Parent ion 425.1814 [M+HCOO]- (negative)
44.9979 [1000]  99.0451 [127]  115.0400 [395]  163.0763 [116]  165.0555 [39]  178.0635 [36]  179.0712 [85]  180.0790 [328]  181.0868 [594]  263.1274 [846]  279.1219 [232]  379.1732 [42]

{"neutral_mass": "380.1835", "candidate_formulas": "C10H26F2N6O7 (+0.2 ppm), C20H28O7 (-0.8 ppm), C21H29FO3S (+2.8 ppm), C12H26FN8O3P (-4.6 ppm); 35 CHNOPSFCl formulas within 5 ppm", "formula": "C20H28O7", "rdbe": "7", "class": "Lipids and lipid-like molecules > Prenol lipids > Monoterpenoids", "smiles": "CC=C(C)C(=O)OC1C=C(CO)C(=O)C(OC(=O)C(C)=CCO)C1C(C)C", "instrument": "Orbitrap ID-X", "collision_energy": "merged NCE 15/20/60"}
